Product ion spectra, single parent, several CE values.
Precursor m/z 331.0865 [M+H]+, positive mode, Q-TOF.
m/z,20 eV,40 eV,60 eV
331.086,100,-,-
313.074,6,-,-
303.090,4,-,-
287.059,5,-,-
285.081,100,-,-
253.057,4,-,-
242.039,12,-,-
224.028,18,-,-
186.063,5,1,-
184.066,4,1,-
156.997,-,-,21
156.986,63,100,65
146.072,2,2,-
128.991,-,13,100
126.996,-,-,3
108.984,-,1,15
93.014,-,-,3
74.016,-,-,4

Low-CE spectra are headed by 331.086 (C14H17ClFN2O4+); high-CE spectra are headed by 128.991 (C6H3ClF+).
{"fragments": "285.081 C13H15ClFN2O2+; 242.039 C11H10ClFNO2+; 224.028 C11H8ClFNO+; 156.986 C7H3ClFO+; 128.991 C6H3ClF+; 108.984 C6H2Cl+", "formula": "C14H16ClFN2O4", "smiles": "CN(CC(=O)O)C1CN(C(=O)c2cccc(F)c2Cl)CC1O", "name": "2-{[(4R)-1-(2-chloro-3-fluorobenzoyl)-4-hydroxypyrrolidin-3-yl](methyl)amino}acetic acid"}
